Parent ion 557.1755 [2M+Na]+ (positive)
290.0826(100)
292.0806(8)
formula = C13H17NO3S
instrument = Bruker timsTOF Pro 2
collision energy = 40 eV
ccs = 231.8
